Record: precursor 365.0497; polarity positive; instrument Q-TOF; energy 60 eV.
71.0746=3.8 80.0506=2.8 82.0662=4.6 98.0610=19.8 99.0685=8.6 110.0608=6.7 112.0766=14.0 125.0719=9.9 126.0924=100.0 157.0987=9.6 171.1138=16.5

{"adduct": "[M+H]+", "formula": "C14H18Cl2N2O3S", "smiles": "NC(=O)C1(O)CCN(CCS(=O)c2cc(Cl)ccc2Cl)CC1"}
